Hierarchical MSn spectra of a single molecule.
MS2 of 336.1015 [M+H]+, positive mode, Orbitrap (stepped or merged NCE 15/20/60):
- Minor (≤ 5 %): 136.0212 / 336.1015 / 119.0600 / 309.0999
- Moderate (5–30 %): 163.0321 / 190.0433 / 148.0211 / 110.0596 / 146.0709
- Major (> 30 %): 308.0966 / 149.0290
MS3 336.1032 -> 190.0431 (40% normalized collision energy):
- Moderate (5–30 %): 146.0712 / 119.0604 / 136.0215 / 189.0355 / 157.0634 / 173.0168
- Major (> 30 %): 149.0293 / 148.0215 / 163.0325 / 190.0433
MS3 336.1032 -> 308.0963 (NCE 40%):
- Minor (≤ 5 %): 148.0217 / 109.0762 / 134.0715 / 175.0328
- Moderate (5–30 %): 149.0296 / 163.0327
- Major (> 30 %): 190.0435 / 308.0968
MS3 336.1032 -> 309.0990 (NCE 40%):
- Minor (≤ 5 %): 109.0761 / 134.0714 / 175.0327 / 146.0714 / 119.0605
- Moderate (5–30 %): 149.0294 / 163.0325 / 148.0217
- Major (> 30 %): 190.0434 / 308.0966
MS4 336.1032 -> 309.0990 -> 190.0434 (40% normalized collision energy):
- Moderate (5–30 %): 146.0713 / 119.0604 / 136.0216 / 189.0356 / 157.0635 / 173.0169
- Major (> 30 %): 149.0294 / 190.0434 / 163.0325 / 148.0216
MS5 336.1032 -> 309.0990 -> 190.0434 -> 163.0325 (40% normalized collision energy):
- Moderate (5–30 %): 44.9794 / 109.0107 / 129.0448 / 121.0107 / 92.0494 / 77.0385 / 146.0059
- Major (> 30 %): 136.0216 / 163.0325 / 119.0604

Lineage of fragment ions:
C16H14N7S+ -(C7H6N4)-> C9H8N3S+
C16H14N7S+ -(N2)-> C16H14N5S+
Q: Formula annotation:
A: C16H13N7S
Q: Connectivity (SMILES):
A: Cc1cccnc1Nc1nc(-c2cccc(-n3cnnn3)c2)cs1
